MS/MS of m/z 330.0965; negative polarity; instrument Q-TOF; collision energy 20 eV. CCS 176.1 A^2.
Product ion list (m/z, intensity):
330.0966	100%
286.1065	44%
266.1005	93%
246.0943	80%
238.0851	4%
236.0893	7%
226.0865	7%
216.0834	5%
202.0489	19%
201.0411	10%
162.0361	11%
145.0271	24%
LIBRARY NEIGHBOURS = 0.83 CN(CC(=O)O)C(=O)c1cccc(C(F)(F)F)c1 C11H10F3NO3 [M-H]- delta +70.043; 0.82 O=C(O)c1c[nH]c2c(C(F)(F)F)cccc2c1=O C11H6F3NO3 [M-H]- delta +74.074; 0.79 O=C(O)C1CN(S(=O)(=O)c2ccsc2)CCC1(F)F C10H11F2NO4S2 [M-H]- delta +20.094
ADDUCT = [M-H]-
CANDIDATE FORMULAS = C12H26ClNO3S2 (-1.5 ppm), C15H16F3NO4 (+1.9 ppm), C9H15FN9O2P (-9.8 ppm); 64 CHNOPSFCl formulas within 10 ppm
FORMULA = C15H16F3NO4
SMILES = O=C(O)CN(C(=O)c1cccc(C(F)(F)F)c1)C1CCOCC1
